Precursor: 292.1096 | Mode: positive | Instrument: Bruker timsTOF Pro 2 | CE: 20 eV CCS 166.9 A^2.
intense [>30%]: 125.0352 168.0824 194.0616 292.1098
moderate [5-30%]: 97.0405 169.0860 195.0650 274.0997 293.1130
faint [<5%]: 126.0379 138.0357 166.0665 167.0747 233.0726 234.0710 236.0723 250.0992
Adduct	[M+H]+
Neutral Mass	291.1019
Precursor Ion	C14H15FN3O3+
Formula	C14H14FN3O3
Groups	amide; benzene ring; aryl fluoride
Smiles	Cc1nnc(CC(=O)N2CC(C)Oc3c(F)cccc32)o1
Name	1-(8-fluoro-2-methyl-3,4-dihydro-2H-1,4-benzoxazin-4-yl)-2-(5-methyl-1,3,4-oxadiazol-2-yl)ethan-1-one
